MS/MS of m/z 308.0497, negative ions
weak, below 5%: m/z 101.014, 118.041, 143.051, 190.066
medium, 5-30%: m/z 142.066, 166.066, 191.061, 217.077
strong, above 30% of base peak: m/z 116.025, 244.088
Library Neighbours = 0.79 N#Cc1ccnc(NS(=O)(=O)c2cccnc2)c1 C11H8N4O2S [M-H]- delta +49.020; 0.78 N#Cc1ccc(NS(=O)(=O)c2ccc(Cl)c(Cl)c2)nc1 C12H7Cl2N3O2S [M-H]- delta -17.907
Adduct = [M-H]-
Formula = C16H11N3O2S
Fragments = 118.041 C6H4N3-, 116.025 C6H2N3-, 101.014 C6HN2-
Smiles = N#Cc1cccnc1NS(=O)(=O)c1cccc2ccccc12
Name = N-(3-cyanopyridin-2-yl)naphthalene-1-sulfonamide
Instrument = Bruker timsTOF Pro 2
Collision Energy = 40 eV
Ccs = 166.4
